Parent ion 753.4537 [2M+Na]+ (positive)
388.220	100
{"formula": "C19H31N3O4", "precursor_ion": "C38H62N6NaO8+", "fragments": "388.220 C19H31N3NaO4+", "instrument": "Bruker timsTOF Pro 2", "collision_energy": "40 eV", "ccs": "261.3"}
